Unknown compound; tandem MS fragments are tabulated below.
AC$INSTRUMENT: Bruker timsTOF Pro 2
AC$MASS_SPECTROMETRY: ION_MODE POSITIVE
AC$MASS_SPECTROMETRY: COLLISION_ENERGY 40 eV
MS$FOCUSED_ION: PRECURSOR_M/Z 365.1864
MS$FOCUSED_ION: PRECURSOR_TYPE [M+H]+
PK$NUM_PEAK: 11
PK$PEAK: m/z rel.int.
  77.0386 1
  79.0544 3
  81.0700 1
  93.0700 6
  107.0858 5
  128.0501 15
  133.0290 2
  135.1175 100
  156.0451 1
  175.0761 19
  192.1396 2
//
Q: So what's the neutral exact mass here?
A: 364.1787
Q: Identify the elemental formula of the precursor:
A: C22H25N2O3+
Q: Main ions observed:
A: 175.0761 C11H11O2+, 135.1175 C10H15+, 128.0501 C9H6N+, 107.0858 C8H11+, 93.0700 C7H9+
Q: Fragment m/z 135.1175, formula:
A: C10H15+
Q: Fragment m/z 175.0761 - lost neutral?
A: C11H14N2O
Q: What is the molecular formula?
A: C22H24N2O3
Q: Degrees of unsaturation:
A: 12
Q: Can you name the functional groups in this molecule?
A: ester, amide, benzene ring, pyridine
Q: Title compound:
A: [(adamantan-1-yl)carbamoyl]methyl quinoline-2-carboxylate
Q: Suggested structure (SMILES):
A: O=C(COC(=O)c1ccc2ccccc2n1)NC12CC3CC(CC(C3)C1)C2
